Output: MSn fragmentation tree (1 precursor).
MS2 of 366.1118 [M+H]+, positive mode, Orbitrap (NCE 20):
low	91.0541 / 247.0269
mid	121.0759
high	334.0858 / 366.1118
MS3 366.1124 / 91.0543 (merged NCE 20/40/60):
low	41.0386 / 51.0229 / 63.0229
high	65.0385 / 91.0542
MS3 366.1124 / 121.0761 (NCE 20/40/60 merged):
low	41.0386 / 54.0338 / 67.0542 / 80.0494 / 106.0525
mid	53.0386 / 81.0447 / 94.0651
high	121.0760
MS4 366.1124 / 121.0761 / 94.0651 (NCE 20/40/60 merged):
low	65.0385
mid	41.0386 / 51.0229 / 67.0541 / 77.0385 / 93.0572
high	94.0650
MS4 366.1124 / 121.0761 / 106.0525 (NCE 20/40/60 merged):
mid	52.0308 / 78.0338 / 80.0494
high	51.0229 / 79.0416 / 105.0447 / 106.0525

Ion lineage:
C16H20N3O5S+, minus C9H13N3O5S gives C7H7+
C16H20N3O5S+, minus C9H11NO5S gives C7H9N2+, minus CHN gives C6H8N+
C16H20N3O5S+, minus C9H11NO5S gives C7H9N2+, minus CH3 gives C6H6N2+
Formula	C16H19N3O5S
Smiles	COC(=O)c1ccc(OC)c(S(=O)(=O)NC2CCn3nccc3C2)c1
